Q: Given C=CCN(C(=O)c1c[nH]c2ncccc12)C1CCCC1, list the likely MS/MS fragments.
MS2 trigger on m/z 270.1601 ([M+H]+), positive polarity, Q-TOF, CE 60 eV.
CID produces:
big peaks [30-100%]: 92.0499, 117.0452, 118.0528, 119.0607, 145.0401
mid-size peaks [5-30%]: 90.0342, 91.0419, 144.0564
Collision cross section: 168.3
